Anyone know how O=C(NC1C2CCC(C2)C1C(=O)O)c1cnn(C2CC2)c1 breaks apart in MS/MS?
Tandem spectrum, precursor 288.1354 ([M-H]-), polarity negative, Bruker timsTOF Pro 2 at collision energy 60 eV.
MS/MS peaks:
LESS ABUNDANT	120.054, 107.059
ABUNDANT	110.035, 65.997, 137.062
Ion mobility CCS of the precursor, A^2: 175.5
